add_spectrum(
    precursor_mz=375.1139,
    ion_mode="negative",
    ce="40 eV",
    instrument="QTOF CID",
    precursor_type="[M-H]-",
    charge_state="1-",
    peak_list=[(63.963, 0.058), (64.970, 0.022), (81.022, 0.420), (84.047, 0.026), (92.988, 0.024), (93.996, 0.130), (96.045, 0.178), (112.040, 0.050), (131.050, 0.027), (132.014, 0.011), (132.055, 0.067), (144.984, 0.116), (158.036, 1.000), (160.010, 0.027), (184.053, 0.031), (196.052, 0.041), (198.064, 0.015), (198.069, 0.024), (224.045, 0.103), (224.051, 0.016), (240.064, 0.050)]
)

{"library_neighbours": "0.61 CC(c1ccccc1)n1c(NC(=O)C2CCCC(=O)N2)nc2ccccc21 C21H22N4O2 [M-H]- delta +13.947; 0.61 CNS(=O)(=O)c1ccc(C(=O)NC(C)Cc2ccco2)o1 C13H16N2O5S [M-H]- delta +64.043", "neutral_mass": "376.1205", "formula": "C17H20N4O4S", "fragments": "224.045 C12H6N3O2-, 158.036 C8H4N3O-, 132.055 C7H6N3-, 93.996 CH4NO2S-, 63.963 O2S-", "smiles": "CNS(=O)(=O)c1ccc(C(=O)Nc2nc3ccccc3n2C(C)(C)C)o1"}
